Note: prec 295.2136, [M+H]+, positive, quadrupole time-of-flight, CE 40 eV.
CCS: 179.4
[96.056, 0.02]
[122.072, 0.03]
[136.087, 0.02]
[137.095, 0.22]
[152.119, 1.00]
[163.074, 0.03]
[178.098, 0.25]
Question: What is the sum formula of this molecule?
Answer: C15H26N4O2
Question: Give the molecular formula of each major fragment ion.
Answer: 178.098 C9H12N3O+; 152.119 C8H14N3+
Question: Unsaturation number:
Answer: 5
Question: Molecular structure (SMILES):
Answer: CC(C)(C)c1ccc(NC(=O)NC(CO)C(C)(C)C)nn1
